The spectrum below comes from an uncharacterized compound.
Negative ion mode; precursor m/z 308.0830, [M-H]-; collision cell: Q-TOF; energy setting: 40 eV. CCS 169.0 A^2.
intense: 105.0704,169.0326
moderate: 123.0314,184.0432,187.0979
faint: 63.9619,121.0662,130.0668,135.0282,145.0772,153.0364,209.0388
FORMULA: C12H15N5O3S
RDBE: 8
SMILES: CNC(=O)c1nn[nH]c1NS(=O)(=O)c1ccc(C)cc1C
NAME: 5-(2,4-dimethylbenzenesulfonamido)-N-methyl-1H-1,2,3-triazole-4-carboxamide
